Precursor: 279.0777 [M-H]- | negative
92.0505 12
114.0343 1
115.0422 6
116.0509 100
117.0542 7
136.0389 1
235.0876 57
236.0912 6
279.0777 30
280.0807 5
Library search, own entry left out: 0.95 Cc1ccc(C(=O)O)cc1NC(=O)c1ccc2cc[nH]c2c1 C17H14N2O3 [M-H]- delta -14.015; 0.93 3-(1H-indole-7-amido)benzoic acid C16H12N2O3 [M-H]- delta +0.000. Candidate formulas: C16H12N2O3 (+0.7 ppm), C10H18Cl2N4O (-2.8 ppm), C14H11F3N2O (+9.4 ppm); 36 CHNOPSFCl formulas within 10 ppm. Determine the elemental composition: C16H12N2O3. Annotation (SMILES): O=C(O)c1cccc(NC(=O)c2ccc3[nH]ccc3c2)c1. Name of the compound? 3-(1H-indole-5-amido)benzoic acid. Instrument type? Bruker timsTOF Pro 2. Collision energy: 20/40/60 eV combined. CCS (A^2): 171.7.
